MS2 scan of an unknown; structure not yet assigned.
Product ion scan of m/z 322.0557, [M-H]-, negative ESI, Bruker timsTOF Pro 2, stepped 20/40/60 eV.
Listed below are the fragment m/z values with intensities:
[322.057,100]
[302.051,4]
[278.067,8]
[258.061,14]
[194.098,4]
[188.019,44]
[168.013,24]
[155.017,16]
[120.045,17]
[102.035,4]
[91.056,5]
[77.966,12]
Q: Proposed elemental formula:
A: C15H14FNO4S
Q: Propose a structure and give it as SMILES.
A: Cc1cccc(F)c1S(=O)(=O)NCc1cccc(C(=O)O)c1
